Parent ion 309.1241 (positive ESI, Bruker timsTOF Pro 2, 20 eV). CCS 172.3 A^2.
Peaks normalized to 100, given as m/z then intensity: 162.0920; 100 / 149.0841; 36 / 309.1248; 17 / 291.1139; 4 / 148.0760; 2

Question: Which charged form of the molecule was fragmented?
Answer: [M+H-NH3]+
Question: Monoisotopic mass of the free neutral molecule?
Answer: 325.1426
Question: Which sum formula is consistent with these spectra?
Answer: C18H19N3O3
Question: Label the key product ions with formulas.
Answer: 291.1139 C18H15N2O2+; 162.0920 C10H12NO+; 149.0841 C9H11NO+
Question: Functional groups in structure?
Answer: amide, aniline nitrogen, benzene ring
Question: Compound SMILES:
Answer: c12ccccc1N(CC(=O)Nc1ccccc1C(N)=O)CC(C)O2
